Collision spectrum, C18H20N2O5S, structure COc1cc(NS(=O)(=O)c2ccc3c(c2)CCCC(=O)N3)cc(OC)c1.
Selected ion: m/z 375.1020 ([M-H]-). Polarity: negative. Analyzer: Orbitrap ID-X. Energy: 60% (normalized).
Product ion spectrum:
up to 5%: 122.025, 137.049, 213.104, 253.099, 317.062 | 5 to 30%: 65.998, 145.054, 152.072, 160.077, 171.093, 186.093, 198.093, 210.093, 211.088, 224.040, 226.052, 253.063, 280.087 | over 30%: 254.083, 281.094
